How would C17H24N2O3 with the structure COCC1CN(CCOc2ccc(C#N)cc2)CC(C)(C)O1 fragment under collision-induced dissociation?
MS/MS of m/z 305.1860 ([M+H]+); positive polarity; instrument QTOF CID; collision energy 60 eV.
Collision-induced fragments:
• 68.049, 11.9 C4H6N+
• 70.065, 11.6 C4H8N+
• 75.023, 8.9 C6H3+
• 82.065, 30.0 C5H8N+
• 84.081, 100.0 C5H10N+
• 91.055, 35.8 C7H7+
• 94.065, 10.9 C6H8N+
• 96.081, 32.2 C6H10N+
• 98.097, 8.5 C6H12N+
• 102.034, 52.2 C7H4N+
• 108.081, 9.7 C7H10N+
• 112.112, 20.5 C7H14N+
• 116.050, 35.5 C8H6N+
• 118.065, 14.8 C8H8N+
• 128.050, 14.6 C9H6N+
• 146.060, 8.9 C9H8NO+
Ion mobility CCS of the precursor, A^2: 181.6
